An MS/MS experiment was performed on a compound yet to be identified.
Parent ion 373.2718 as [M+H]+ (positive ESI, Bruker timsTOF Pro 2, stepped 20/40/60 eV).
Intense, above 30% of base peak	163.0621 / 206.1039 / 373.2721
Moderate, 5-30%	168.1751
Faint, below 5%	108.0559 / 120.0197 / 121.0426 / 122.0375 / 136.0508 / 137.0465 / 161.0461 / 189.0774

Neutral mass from [M+H]+: 373.2718 - 1.0073 = 372.2645 Da.
Only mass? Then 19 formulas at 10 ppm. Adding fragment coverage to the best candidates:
C20H32N6O +2.1 ppm, 97%
C20H40N2S2 +3.3 ppm, 92%
C15H32F4N6 +5.5 ppm, 33%
C17H36N6OS -7.0 ppm, 10%
C20H40N2S2 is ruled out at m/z 108.0559, a fragment that C20H32N6O explains as C5H6N3+.
Fragment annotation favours C20H32N6O, with a +2.1 ppm error and RDBE of 8.
Interpreting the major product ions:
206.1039 C9H12N5O+, loss of C11H21N
189.0774 C9H9N4O+, loss of C11H24N2
168.1751 C11H22N+, loss of C9H11N5O
163.0621 C7H7N4O+, loss of C13H26N2
Thus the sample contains N-[2-(piperazin-1-yl)pyrimidin-5-yl]-1-(propan-2-yl)-2-azaspiro[3.5]nonane-2-carboxamide (C20H32N6O), drawn as CC(C)C1N(C(=O)Nc2cnc(N3CCNCC3)nc2)CC12CCCCC2.
